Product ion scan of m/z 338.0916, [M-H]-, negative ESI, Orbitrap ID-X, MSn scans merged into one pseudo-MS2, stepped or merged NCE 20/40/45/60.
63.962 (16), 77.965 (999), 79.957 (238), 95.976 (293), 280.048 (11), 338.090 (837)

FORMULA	C12H21NO8S
PRECURSOR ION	C12H20NO8S-
FRAGMENTS	95.976 H2NO3S-; 79.957 O3S-; 77.965 NO2S-
NAME	topiramate
SMILES	CC1(C)OC2COC3(COS(N)(=O)=O)OC(C)(C)OC3C2O1
